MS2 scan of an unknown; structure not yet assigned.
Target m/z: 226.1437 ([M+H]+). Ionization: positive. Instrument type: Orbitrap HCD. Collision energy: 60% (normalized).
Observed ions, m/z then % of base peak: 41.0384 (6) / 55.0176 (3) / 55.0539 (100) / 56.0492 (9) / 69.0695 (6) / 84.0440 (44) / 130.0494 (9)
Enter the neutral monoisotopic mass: 225.1365. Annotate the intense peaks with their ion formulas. 130.0494 C5H8NO3+, 84.0440 C4H6NO+, 55.0539 C4H7+. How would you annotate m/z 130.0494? C5H8NO3+. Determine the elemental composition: C12H19NO3. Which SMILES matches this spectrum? O=C(O)C1CC(=O)N(C2CCCCCC2)C1.
